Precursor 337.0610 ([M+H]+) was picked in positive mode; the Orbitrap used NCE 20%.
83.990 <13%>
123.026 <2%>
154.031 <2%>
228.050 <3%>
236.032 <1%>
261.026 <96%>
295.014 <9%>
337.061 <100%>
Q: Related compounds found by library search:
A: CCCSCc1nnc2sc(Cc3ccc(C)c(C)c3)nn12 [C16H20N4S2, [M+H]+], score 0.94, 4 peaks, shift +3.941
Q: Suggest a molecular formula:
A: C14H16N4S3
Q: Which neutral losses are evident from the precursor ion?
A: C3H6 (propene) to 295.014
Q: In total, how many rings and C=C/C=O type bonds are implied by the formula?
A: 9
Q: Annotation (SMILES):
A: CC(C)SCc1nnc2sc(CSc3ccccc3)nn12
